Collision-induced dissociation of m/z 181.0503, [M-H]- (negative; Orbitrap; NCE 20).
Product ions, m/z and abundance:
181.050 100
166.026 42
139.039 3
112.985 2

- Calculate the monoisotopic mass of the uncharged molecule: 182.0579
- Peak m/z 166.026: C8H6O4-
- Neutral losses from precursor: CH3 (a methyl radical) to 166.026
- what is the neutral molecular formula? C9H10O4
- Natural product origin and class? Polyketides / Phloroglucinols / Acyl phloroglucinols
- Can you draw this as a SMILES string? c1c(O)cc(OC)c(C(C)=O)c1O
- Substance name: 1-(2,4-Dihydroxy-6-methoxyphenyl)ethan-1-one
